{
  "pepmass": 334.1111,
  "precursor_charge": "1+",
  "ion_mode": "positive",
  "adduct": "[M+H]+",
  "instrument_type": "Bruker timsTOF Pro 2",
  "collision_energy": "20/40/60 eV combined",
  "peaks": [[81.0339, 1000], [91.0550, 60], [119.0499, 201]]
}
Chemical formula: C17H19NO4S. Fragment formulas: 119.0499 C8H7O+; 91.0550 C7H7+; 81.0339 C5H5O+. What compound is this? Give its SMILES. S1(=O)(=O)CCC(N(Cc2ccco2)C(=O)c2ccc(C)cc2)C1.
